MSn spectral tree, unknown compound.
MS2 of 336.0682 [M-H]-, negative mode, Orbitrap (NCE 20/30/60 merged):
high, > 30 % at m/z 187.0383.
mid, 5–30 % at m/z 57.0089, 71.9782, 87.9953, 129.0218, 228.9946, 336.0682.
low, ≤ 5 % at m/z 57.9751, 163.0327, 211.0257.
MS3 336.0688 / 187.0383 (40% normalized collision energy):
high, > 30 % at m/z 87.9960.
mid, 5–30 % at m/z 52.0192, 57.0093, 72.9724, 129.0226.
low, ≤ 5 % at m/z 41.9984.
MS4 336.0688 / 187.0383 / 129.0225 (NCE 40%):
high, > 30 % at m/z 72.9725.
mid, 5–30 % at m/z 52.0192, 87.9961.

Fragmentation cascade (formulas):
C14H15ClN5OS-, minus C8H7NS gives C6H8ClN4O-, minus CH2N2O gives C5H6ClN2-
1. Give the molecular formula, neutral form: C14H16ClN5OS
2. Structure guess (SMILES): Cc1nn(C)c(C(=O)NNC(=S)NCc2ccccc2)c1Cl
